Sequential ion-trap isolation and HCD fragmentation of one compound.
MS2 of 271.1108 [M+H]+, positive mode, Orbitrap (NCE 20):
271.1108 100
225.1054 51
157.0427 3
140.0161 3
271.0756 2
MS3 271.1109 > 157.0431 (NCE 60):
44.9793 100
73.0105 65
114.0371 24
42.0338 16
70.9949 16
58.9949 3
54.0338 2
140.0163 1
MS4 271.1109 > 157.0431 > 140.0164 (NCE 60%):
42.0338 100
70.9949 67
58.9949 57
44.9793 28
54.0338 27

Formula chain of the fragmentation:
C12H19N2O3S+ -(C6H10O2)-> C6H9N2OS+ -(H3N)-> C6H6NOS+
Proposed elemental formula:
C12H18N2O3S
Best-matching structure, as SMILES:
Cc1nc(C)c(C(=O)NC(C)(C(=O)O)C(C)C)s1
